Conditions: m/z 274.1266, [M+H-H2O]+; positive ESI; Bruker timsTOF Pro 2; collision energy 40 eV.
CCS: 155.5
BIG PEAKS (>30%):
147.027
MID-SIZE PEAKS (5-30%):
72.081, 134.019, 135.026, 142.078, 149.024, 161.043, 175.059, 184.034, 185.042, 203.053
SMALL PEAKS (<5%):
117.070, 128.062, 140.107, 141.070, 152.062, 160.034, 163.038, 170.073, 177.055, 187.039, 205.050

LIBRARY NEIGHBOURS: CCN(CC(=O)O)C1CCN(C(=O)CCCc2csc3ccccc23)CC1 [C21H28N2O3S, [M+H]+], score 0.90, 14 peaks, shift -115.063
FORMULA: C16H21NO2S
NAME: 4-(1-benzothiophen-3-yl)-N-(2-hydroxy-2-methylpropyl)butanamide
SMILES: CC(C)(O)CNC(=O)CCCc1csc2ccccc12
